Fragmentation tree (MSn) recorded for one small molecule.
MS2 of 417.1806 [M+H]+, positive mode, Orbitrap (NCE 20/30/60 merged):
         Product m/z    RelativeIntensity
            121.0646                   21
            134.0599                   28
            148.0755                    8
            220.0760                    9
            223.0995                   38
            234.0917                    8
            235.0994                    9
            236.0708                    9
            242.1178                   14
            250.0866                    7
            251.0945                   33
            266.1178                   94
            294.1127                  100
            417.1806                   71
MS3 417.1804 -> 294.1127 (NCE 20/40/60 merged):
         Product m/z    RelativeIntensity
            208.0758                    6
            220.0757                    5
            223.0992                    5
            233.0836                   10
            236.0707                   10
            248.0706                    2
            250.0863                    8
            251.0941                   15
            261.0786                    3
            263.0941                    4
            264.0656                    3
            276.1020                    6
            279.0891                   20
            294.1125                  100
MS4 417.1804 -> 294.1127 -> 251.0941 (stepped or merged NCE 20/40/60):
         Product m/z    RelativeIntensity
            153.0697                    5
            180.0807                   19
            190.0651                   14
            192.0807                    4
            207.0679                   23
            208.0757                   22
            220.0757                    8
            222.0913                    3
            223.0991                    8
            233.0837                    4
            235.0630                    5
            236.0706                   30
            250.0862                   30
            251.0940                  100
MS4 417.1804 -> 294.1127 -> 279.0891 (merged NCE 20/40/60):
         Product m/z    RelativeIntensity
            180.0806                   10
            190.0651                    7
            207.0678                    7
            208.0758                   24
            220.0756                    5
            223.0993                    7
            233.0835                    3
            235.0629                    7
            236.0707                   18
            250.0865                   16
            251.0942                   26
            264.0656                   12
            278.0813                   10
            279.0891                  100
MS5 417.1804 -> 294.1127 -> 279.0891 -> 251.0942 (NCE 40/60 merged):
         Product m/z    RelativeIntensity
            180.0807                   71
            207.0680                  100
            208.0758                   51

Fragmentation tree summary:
C25H25N2O4+ -(C7H9NO)-> C18H16NO3+ -(C2H3O)-> C16H13NO2+
C25H25N2O4+ -(C7H9NO)-> C18H16NO3+ -(CH3)-> C17H13NO3+ -(CO)-> C16H13NO2+
{"formula": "C25H24N2O4", "smiles": "c1c(OC)cccc1C1C=C(Nc2ccc(OC)cc2)C(=O)N1c1ccc(OC)cc1"}
